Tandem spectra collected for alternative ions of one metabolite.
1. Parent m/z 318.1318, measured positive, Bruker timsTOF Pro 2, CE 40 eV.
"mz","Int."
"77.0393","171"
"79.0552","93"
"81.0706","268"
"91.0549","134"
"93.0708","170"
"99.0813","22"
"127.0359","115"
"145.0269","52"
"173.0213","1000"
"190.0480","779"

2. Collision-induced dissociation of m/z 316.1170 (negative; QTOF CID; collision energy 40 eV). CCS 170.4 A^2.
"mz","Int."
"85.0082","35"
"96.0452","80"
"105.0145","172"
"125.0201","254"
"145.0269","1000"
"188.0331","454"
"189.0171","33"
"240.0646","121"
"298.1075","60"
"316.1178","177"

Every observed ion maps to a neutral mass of 317.1245 from 318.1318 as [M+H]+, 317.1243 from 316.1170 as [M-H]-.
Q: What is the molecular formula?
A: C15H18F3NO3
Q: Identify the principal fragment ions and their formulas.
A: from the [M-H]- precursor, 240.0646 C12H9F3NO-, 188.0331 C8H5F3NO-, 145.0269 C7H4F3-, 125.0201 C7H3F2-, 105.0145 C7H2F-
Q: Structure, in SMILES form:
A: O=C(NC1(CCO)CCOCC1)c1ccc(F)c(C(F)F)c1
Q: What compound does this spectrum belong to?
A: 3-(difluoromethyl)-4-fluoro-N-[4-(2-hydroxyethyl)oxan-4-yl]benzamide
